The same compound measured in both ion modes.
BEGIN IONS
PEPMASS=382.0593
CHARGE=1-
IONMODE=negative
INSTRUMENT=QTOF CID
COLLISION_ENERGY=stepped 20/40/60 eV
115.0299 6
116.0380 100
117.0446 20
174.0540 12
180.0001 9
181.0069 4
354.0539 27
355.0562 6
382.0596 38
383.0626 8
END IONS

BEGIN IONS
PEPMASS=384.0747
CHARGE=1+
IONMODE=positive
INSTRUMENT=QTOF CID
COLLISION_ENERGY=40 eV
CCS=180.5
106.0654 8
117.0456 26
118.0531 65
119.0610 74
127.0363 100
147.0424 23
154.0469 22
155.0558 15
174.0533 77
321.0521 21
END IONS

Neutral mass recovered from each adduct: 383.0666 from 382.0593 as [M-H]-, 383.0674 from 384.0747 as [M+H]+.
Determine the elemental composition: C15H12F3N5O2S. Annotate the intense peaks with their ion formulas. from the [M-H]- precursor, 174.0540 C8H7F3N-. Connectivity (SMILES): c1ccc(S(=O)(=O)Nc2ccc(C)c(C(F)(F)F)c2)cc1-n1cnnn1.
